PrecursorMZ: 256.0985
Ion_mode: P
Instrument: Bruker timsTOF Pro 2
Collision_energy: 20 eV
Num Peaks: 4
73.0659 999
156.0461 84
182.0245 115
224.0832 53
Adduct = [M+H]+
Neutral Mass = 255.0907
Formula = C12H14FNO4
Name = 3-fluoro-4-(2-methoxybutanamido)benzoic acid
Smiles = CCC(OC)C(=O)Nc1ccc(C(=O)O)cc1F
